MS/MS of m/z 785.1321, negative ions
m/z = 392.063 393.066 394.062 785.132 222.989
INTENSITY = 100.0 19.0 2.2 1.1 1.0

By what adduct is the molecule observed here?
[2M-H]-
Q: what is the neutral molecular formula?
C18H19NO5S2
Peak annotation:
392.063 C18H18NO5S2-
Instrument:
Bruker timsTOF Pro 2
Energy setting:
20 eV
CCS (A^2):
254.5
